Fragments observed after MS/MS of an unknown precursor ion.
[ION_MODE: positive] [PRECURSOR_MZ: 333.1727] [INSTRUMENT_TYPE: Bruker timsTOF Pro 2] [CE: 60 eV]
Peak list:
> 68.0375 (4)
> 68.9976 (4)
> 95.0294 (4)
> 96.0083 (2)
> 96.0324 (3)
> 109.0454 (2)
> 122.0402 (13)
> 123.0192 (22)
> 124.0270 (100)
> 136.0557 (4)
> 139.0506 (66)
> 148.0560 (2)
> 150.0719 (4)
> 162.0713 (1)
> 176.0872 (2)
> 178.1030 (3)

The [M+H]+ assignment implies a neutral mass of 333.1727 - 1.0073 = 332.1654 Da.
Formula: C17H21FN4O2, +1.7 ppm, RDBE 9 (one of 42 candidates at 10 ppm).
Going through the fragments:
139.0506 C6H7N2O2+, loss of C11H15FN2
136.0557 C8H7FN+, loss of C9H15N3O2
124.0270 C5H4N2O2+, loss of C12H18FN2
123.0192 C5H3N2O2+, loss of C12H19FN2
122.0402 C7H5FN+, loss of C10H17N3O2
Fragmentation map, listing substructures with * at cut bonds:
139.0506 *C(=O)c1cnn(C)c1OC
Spectrum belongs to N-[1-(2-fluorophenyl)piperidin-3-yl]-5-methoxy-1-methyl-1H-pyrazole-4-carboxamide (C17H21FN4O2); structure given as COc1c(C(=O)NC2CCCN(c3ccccc3F)C2)cnn1C.
